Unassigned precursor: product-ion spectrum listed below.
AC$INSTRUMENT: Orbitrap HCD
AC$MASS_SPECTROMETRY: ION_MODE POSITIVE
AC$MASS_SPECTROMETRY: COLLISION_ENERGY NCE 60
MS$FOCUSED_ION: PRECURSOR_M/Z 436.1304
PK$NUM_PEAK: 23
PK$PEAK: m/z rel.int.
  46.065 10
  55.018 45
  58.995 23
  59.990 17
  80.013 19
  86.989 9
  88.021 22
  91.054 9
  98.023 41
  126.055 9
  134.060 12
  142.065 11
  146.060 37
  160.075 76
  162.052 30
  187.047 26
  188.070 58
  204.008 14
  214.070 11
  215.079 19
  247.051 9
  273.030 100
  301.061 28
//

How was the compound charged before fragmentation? [M+H]+
Formula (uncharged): C21H20F3N3O2S
Identified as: 2-(3-ethyl-4-oxo-2-{[3-(trifluoromethyl)phenyl]imino}-1,3-thiazolidin-5-yl)-N-(3-methylphenyl)acetamide
Any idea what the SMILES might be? c1ccc(C(F)(F)F)cc1N=C1SC(CC(=O)Nc2cccc(C)c2)C(=O)N1CC
